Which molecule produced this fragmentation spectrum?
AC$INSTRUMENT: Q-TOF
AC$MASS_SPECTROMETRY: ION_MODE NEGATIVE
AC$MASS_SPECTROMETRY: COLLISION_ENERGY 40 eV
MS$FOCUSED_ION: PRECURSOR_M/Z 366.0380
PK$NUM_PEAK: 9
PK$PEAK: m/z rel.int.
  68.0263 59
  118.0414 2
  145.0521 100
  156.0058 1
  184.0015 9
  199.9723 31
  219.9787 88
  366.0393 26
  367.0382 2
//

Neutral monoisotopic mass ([M-H]-): 366.0380 + 1.0073 = 367.0453 Da
Candidate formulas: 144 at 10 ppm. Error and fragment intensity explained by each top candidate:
C14H10FN3O8 +0.2 ppm, 99%
C11H15Cl2N5O5 +0.7 ppm, 99%
C18H13N3O2S2 +1.0 ppm, 99%
C15H14NO8P -1.2 ppm, 99%
C15H9ClF3N5O +1.4 ppm, 99%
Tied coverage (C15H9ClF3N5O / C14H10FN3O8). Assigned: C15H9ClF3N5O | +1.4 ppm | RDBE 12
Consistent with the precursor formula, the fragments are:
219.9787 C8H2ClF3NO-, loss of C7H6N4
199.9723 C8HClF2NO-, loss of C7H7FN4
184.0015 C8HF3NO-, loss of C7H7ClN4
145.0521 C7H5N4-, loss of C8H3ClF3NO
68.0263 C2H2N3-, loss of C13H6ClF3N2O
Assign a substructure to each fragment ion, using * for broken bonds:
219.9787 *C(=O)Nc1ccc(Cl)c(C(F)(F)F)c1
184.0015 *C(=O)Nc1ccc(*)c(C(F)(F)F)c1
145.0521 *c1ccnc(-n2cncn2)c1
68.0263 *n1cncn1
Solution: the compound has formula C15H9ClF3N5O and SMILES O=C(Nc1ccc(Cl)c(C(F)(F)F)c1)c1ccnc(-n2cncn2)c1.
